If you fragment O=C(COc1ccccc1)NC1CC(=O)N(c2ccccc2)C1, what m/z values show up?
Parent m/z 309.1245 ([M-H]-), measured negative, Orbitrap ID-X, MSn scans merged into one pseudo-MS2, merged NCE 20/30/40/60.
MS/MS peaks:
[
92.050 1.00 C6H6N-
150.056 0.73 C8H8NO2-
93.034 0.37 C6H5O-
158.061 0.05 C10H8NO-
309.124 0.04 C18H17N2O3-
209.108 0.03
65.040 0.03 C5H5-
]
